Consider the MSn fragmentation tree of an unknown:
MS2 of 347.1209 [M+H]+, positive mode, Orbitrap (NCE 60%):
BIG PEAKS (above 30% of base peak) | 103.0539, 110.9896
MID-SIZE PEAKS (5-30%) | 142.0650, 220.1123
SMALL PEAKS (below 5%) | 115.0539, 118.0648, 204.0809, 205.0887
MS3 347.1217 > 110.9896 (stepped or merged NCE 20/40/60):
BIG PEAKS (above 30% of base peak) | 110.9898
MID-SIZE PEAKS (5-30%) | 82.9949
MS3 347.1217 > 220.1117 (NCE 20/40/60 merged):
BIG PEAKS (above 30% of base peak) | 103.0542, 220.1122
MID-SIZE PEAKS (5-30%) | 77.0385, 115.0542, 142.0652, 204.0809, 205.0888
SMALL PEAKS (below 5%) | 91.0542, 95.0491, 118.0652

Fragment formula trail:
C21H19N2OS+ -(C16H16N2)-> C5H3OS+
C21H19N2OS+ -(C5H5NOS)-> C16H14N+
Provide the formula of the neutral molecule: C21H18N2OS
Which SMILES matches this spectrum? O=C(NCC(c1ccccc1)c1c[nH]c2ccccc12)c1cccs1
